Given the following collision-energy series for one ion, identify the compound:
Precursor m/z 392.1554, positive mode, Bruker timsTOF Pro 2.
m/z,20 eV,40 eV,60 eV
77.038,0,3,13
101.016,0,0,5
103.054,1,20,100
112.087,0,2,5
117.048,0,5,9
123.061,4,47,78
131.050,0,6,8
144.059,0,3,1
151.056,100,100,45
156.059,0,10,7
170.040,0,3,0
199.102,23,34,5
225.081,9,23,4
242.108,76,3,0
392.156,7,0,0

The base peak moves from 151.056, C9H8FO+, at the lowest energy to 103.054, C8H7+, at the highest.
Question: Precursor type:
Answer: [M+H]+
Question: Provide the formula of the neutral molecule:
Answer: C18H22FN5O2S
Question: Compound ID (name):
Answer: 4-(3-ethyl-1,2,4-thiadiazol-5-yl)-N-[(4S)-8-fluoro-3,4-dihydro-2H-1-benzopyran-4-yl]piperazine-1-carboxamide
Question: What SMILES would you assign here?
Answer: c12c(F)cccc1C(NC(=O)N1CCN(c3nc(CC)ns3)CC1)CCO2
